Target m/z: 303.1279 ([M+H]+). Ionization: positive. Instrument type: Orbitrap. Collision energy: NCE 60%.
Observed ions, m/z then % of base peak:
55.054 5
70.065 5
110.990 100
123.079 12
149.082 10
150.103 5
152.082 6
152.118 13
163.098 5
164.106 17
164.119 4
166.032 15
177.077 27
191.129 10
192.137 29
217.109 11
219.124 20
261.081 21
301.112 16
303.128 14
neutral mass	302.1201
precursor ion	C15H19N4OS+
fragments	261.081 C12H13N4OS+; 219.124 C11H15N4O+; 217.109 C11H13N4O+; 192.137 C10H16N4+; 177.077 C8H9N4O+; 164.106 C8H12N4+; 123.079 C6H9N3+; 110.990 C5H3OS+
diagnostic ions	70.065 = pyrrolinium (proline/pyrrolidine immonium)
formula	C15H18N4OS
rdbe	9
groups	amide, aniline nitrogen, pyrrolidine, thiophene, pyrimidine
smiles	N1(c2nc(C)c(NC(=O)c3cccs3)c(C)n2)CCCC1
